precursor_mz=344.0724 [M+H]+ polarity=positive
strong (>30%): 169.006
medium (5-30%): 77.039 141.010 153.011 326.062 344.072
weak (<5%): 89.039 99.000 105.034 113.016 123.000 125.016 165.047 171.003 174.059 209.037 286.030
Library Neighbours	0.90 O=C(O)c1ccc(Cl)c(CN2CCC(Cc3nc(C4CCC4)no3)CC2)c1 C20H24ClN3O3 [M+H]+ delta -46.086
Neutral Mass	343.0645
Formula	C15H18ClNO4S
Precursor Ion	C15H19ClNO4S+
Neutral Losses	H2O (water) to 326.062
Groups	carboxylic acid, sulfone, tertiary amine, benzene ring, aryl chloride
Smiles	C1CC(N(CC=C)Cc2cc(C(=O)O)ccc2Cl)CS1(=O)=O
Instrument	Bruker timsTOF Pro 2
Collision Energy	stepped 20/40/60 eV
Ccs	174.1
